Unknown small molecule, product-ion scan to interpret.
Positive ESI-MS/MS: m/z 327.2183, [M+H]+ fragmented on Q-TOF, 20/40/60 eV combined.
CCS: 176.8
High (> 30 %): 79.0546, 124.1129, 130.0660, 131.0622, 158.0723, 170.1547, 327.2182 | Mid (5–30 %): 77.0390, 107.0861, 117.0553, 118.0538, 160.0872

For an [M+H]+ ion, the uncharged species has mass 327.2183 - 1.0073 = 326.2110 Da.
Accurate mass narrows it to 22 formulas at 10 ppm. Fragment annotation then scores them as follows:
C19H26N4O +1.1 ppm, 88%
C16H27FN4O2 -2.4 ppm, 57%
C17H31N2O2P -4.0 ppm, 57%
C12H23FN10 +5.8 ppm, 63%
C16H30N4OS -9.2 ppm, 49%
C19H26N4O is favoured by the fragmentation data (+1.1 ppm; RDBE 9).
Main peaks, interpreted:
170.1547 C10H20NO+, loss of C9H7N3
160.0872 C9H10N3+, loss of C10H17NO
158.0723 C9H8N3+, loss of C10H19NO
124.1129 C8H14N+, loss of C11H13N3O
79.0546 C6H7+, loss of C13H20N4O
Verdict: CCOC1CC(NCc2c[nH]nc2-c2cccnc2)C12CCCC2 (formula C19H26N4O).
